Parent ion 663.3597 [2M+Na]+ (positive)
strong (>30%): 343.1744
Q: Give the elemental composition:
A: C16H24N4O3
Q: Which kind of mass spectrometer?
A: Bruker timsTOF Pro 2
Q: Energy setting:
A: 60 eV
Q: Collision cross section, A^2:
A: 249.7
